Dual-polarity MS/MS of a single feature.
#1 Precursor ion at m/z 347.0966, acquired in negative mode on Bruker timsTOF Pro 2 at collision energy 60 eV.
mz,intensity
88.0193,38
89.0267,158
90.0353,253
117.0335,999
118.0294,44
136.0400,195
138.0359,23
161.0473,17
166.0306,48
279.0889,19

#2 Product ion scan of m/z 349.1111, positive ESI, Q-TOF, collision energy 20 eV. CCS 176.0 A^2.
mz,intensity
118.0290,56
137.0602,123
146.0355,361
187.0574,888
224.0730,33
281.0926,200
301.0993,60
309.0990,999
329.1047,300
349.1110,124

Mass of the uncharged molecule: 348.1039 from 347.0966 as [M-H]-; 348.1038 from 349.1111 as [M+H]+.
- What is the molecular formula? C16H14F2N4O3
- Assign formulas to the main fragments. from the [M+H]+ precursor, 329.1047 C16H14FN4O3+; 309.0990 C16H13N4O3+; 187.0574 C9H9F2O2+; 137.0602 C8H9O2+
- What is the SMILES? COc1cc(CNC(=O)c2ccc3[nH]nnc3c2)ccc1OC(F)F
